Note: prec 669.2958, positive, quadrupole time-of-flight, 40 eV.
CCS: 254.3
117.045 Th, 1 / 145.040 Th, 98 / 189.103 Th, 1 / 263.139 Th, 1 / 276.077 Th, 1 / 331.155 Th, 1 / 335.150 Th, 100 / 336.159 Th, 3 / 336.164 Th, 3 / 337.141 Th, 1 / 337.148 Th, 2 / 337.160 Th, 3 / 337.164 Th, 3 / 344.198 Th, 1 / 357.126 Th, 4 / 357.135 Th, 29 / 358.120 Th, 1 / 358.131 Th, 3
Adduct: [2M+H]+
Formula: C19H18N4O2
Precursor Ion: C38H37N8O4+
Smiles: CN(C(=O)c1cccc2[nH]ncc12)C1CCN(c2ccccc2)C1=O
